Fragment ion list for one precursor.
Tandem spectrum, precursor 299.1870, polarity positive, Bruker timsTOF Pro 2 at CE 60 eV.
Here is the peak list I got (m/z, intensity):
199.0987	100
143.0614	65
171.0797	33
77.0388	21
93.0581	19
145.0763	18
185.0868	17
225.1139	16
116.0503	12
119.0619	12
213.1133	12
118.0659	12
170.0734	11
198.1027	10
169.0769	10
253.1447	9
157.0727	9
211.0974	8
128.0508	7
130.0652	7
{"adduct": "[M+H]+", "formula": "C17H22N4O", "smiles": "OCCC1CCCN(c2cc(Nc3ccccc3)ncn2)C1"}
